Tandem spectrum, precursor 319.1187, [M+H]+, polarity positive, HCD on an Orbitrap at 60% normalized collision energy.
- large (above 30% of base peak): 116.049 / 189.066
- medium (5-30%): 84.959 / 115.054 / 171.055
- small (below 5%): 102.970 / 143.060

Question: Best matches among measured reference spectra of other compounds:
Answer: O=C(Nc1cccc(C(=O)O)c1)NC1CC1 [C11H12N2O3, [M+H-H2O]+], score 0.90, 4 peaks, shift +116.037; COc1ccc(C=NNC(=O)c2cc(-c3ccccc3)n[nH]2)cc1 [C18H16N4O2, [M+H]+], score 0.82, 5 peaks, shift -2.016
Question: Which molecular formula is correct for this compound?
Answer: C18H14N4O2
Question: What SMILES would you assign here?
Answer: c1ccccc1-c1cc(-c2nc(-c3ccccc3OC)no2)[nH]n1
